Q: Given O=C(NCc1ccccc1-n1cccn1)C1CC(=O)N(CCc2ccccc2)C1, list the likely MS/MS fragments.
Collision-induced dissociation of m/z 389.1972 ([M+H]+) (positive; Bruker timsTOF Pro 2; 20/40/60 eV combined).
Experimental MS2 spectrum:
strong (>30%): 157.0767 389.1978 130.0657 105.0702
medium (5-30%): 256.1086 134.0969 117.0576 103.0545
weak (<5%): 156.0690 77.0387 79.0542
Collision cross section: 188.3
